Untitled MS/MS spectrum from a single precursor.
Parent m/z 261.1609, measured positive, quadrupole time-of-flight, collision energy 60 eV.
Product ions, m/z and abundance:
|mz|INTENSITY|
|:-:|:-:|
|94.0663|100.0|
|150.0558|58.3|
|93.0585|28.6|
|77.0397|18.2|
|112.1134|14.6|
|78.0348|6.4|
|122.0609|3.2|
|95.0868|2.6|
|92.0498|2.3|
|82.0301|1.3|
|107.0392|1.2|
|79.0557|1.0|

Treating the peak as [M+H]+ leaves a neutral of 261.1609 - 1.0073 = 260.1536 Da.
9 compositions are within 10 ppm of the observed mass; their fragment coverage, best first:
C15H20N2O2 +4.4 ppm, 100%
C8H20N8S +1.8 ppm, 99%
C10H21ClN6 +7.7 ppm, 88%
C10H18F2N6 -9.5 ppm, 74%
Fragment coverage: C15H20N2O2 equals C8H20N8S. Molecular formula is C15H20N2O2 (+4.4 ppm, RDBE 7).
Identify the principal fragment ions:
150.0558 C8H8NO2+, loss of C7H13N
112.1134 C7H14N+, loss of C8H7NO2
94.0663 C6H8N+, loss of C9H13NO2
93.0585 C6H7N+, loss of C9H14NO2
77.0397 C6H5+, loss of C9H16N2O2
Structural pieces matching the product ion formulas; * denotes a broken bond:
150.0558 *C(=O)c1c(C)cc(C)[nH]c1=O
112.1134 *N1CC2CCCC2C1
Structure: Cc1cc(C)c(C(=O)N2CC3CCCC3C2)c(=O)[nH]1 (C15H20N2O2).
